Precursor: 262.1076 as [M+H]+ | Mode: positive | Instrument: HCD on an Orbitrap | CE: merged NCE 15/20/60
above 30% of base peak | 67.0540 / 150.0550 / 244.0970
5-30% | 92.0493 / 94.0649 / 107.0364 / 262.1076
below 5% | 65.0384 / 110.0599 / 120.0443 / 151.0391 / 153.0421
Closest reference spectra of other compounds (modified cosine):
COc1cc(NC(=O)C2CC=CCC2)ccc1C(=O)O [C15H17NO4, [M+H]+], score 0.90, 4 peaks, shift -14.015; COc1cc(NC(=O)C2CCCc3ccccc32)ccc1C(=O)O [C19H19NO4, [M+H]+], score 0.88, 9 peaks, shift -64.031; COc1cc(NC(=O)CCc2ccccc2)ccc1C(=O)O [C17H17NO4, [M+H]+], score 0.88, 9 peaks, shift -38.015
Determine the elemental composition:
C14H15NO4
Propose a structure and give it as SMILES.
COc1cc(NC(=O)C2CC=CC2)ccc1C(=O)O
Assigned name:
4-(cyclopent-3-ene-1-amido)-2-methoxybenzoic acid
